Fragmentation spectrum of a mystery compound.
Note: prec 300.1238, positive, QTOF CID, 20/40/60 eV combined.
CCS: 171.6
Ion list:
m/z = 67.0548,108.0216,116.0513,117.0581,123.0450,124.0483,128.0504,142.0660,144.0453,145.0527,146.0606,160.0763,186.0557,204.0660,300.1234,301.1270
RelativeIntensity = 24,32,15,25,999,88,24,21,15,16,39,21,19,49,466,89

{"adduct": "[M+H]+", "formula": "C17H17NO4", "smiles": "CCc1ccc(C(=O)N2CCc3cc(C(=O)OC)ccc32)o1"}
